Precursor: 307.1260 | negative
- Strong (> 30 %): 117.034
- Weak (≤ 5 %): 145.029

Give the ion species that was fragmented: [M-H]-. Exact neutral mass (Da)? 308.1336. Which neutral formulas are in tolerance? C16H18F2N2O2 (-1.2 ppm), C11H19ClF2N6 (+1.6 ppm), C9H18F2N8S (-3.4 ppm); 34 CHNOPSFCl formulas within 10 ppm. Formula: C16H18F2N2O2. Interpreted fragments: 117.034 C8H5O-. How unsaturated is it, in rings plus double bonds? 8. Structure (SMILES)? O=C(NCC1CCCN1CC(F)F)c1coc2ccccc12. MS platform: Bruker timsTOF Pro 2. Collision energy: 60 eV. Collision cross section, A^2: 170.6.
